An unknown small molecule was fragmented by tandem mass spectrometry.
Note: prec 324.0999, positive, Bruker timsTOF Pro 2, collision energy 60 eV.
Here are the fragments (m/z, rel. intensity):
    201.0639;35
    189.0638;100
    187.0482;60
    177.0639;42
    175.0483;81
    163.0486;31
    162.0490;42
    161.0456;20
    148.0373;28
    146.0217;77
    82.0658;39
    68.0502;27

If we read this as [M+H]+, the neutral should be 324.0999 - 1.0073 = 323.0926 Da.
formula_candidates=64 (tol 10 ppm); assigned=C12H16F3N3O2S; error=+3.4 ppm; rdbe=5
Key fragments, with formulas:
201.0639 C9H8F3N2+, loss of C3H9NO2S
189.0638 C8H8F3N2+, loss of C4H9NO2S
187.0482 C8H6F3N2+, loss of C4H11NO2S
177.0639 C7H8F3N2+, loss of C5H9NO2S
175.0483 C7H6F3N2+, loss of C5H11NO2S
146.0217 C6H3F3N+, loss of C6H14N2O2S
82.0658 C5H8N+, loss of C7H9F3N2O2S
Which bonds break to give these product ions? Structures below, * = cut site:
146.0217 *c1ccc(C(F)(F)F)cn1
In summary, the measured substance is CS(=O)(=O)N1CCCN(c2ccc(C(F)(F)F)cn2)CC1, of composition C12H16F3N3O2S.
